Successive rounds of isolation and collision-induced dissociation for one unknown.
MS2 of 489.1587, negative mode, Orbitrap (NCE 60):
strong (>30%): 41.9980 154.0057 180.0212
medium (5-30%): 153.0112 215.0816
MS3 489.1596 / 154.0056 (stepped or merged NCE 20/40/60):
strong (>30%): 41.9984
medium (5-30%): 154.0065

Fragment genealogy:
C28H26ClN2O4-, minus C21H21NO3 gives C7H5ClNO-
adduct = [M-H]-
formula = C28H27ClN2O4
smiles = CCc1ccc(N2C(=O)CC(N(CCc3ccc(OC)cc3)C(=O)c3ccc(Cl)cc3)C2=O)cc1
